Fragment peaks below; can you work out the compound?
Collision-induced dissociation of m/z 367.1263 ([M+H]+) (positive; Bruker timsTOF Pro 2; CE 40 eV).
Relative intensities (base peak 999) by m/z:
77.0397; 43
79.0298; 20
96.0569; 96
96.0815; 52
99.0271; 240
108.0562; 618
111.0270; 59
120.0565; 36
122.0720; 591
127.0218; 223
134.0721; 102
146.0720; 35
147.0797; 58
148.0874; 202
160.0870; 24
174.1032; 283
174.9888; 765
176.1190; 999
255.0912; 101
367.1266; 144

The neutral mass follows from [M+H]+ as 367.1263 - 1.0073 = 366.1190 Da.
formula_candidates=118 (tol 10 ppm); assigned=C16H22N4O2S2; error=+1.7 ppm; rdbe=8
So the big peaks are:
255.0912 C10H15N4O2S+, loss of C6H8S
176.1190 C10H14N3+, loss of C6H9NO2S2
174.9888 C6H7O2S2+, loss of C10H16N4
174.1032 C10H12N3+, loss of C6H11NO2S2
148.0874 C8H10N3+, loss of C8H13NO2S2
134.0721 C7H8N3+, loss of C9H15NO2S2
122.0720 C6H8N3+, loss of C10H15NO2S2
108.0562 C5H6N3+, loss of C11H17NO2S2
99.0271 C5H7S+, loss of C11H16N4O2S
Fragment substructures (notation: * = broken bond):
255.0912 *S(=O)(=O)NCC1CCN(c2ncccn2)CC1
176.1190 *CC1CCN(c2ncccn2)CC1
174.9888 *S(=O)(=O)c1ccc(CC)s1
174.1032 *CC1CCN(c2ncccn2)CC1
Formula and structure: C16H22N4O2S2; CCc1ccc(S(=O)(=O)NCC2CCN(c3ncccn3)CC2)s1
